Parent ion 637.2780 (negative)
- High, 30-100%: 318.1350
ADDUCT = [2M-H]-
NEUTRAL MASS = 319.1420
FORMULA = C17H21NO5
FRAGMENTS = 318.1350 C17H20NO5-
RDBE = 8
INSTRUMENT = Bruker timsTOF Pro 2
COLLISION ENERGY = 20 eV
CCS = 246.8
